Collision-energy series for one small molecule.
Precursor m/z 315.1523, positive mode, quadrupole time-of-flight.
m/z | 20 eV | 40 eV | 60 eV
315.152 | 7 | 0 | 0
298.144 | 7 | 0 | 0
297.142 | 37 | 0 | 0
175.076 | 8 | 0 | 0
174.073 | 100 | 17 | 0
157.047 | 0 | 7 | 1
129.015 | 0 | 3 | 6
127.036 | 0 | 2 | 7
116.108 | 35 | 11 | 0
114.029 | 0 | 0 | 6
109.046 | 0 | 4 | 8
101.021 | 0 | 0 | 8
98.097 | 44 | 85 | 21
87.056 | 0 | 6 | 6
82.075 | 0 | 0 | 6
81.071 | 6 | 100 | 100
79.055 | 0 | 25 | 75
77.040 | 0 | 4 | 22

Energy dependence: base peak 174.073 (C8H10F2NO+) at low CE -> 81.071 (C6H9+) at high CE.
Question: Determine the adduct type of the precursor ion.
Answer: [M+H]+
Question: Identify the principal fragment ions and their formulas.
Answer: 297.142 C15H19F2N2O2+, 174.073 C8H10F2NO+, 116.108 C6H14NO+, 98.097 C6H12N+, 81.071 C6H9+
Question: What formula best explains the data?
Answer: C15H20F2N2O3
Question: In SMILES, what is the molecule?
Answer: O=C(NCCOc1ccc(F)cc1F)NCC1CCCC1O
Question: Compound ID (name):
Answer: 1-[2-(2,4-difluorophenoxy)ethyl]-3-[(2-hydroxycyclopentyl)methyl]urea
